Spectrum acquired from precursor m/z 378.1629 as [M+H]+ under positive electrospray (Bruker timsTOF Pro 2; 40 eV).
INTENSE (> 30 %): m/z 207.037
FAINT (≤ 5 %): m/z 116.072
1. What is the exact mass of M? 377.1551
2. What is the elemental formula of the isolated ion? C19H22F2N3O3+
3. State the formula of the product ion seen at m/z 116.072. C5H10NO2+
4. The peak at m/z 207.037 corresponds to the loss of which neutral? C9H17NO2
5. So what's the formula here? C19H21F2N3O3
6. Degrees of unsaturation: 10
7. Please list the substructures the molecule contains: carboxylic acid, amide, benzene ring, pyrrolidine, pyrazole, aryl fluoride
8. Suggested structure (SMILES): CC(C)(C)n1cc(C(=O)N2CCC(C(=O)O)C2)c(-c2ccc(F)cc2F)n1
9. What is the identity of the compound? 1-[1-tert-butyl-3-(2,4-difluorophenyl)-1H-pyrazole-4-carbonyl]pyrrolidine-3-carboxylic acid
